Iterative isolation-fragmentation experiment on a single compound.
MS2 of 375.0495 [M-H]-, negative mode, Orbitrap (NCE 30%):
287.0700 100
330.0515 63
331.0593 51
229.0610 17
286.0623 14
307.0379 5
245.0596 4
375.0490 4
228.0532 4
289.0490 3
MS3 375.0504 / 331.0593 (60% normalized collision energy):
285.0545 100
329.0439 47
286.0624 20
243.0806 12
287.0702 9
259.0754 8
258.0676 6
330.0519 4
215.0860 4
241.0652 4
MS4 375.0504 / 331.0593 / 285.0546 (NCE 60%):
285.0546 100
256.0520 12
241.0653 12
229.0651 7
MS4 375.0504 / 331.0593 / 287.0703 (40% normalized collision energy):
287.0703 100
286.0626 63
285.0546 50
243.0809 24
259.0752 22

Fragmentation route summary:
C21H11O7-, minus CO2 gives C20H11O5-, minus CH2O2 gives C19H9O3-
C21H11O7-, minus CO2 gives C20H11O5-, minus CO2 gives C19H11O3-
Formula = C21H12O7
Class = Organoheterocyclic compounds > Benzopyrans > 1-benzopyrans
Smiles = O=C(O)c1ccc2c(c1)C(=O)OC21c2ccc(O)cc2Oc2cc(O)ccc21
Name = 5-Carboxyfluorescein
